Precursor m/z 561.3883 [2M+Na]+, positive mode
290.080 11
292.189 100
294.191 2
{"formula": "C15H27NO3", "instrument": "Bruker timsTOF Pro 2", "collision_energy": "20/40/60 eV combined", "ccs": "226.6"}
